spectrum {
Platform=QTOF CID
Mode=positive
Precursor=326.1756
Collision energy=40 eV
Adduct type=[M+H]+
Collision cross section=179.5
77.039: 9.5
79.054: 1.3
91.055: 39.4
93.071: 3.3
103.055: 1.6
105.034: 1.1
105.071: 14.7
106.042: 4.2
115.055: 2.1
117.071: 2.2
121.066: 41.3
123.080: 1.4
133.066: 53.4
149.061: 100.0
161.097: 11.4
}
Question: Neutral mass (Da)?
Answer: 325.1678
Question: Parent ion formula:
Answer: C20H24NO3+
Question: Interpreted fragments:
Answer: 149.061 C9H9O2+; 133.066 C9H9O+; 121.066 C8H9O+; 105.071 C8H9+; 91.055 C7H7+
Question: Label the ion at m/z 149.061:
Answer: C9H9O2+
Question: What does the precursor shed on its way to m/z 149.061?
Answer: C11H15NO
Question: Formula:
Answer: C20H23NO3
Question: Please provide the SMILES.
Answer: CCOc1cccc(C2CC2NC(=O)c2ccc(C)c(OC)c2)c1
Question: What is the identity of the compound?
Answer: N-[2-(3-ethoxyphenyl)cyclopropyl]-3-methoxy-4-methylbenzamide
